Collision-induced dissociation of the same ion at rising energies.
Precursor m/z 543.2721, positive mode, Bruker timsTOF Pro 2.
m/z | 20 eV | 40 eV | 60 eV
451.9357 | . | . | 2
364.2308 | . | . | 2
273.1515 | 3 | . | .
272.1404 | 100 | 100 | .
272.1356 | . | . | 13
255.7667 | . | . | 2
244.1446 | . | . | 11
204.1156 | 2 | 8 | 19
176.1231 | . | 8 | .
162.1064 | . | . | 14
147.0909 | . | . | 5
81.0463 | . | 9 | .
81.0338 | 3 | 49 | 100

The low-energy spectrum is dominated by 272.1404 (C15H18N3O2+), the high-energy spectrum by 81.0338 (C5H5O+).
Question: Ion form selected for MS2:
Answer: [2M+H]+
Question: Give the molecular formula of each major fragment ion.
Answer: 272.1404 C15H18N3O2+, 244.1446 C14H18N3O+, 81.0338 C5H5O+
Question: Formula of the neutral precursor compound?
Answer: C15H17N3O2
Question: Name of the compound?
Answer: 3-{[(furan-2-yl)methyl]amino}-1-(pyridin-3-yl)piperidin-2-one
Question: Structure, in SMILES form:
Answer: O=C1C(NCc2ccco2)CCCN1c1cccnc1
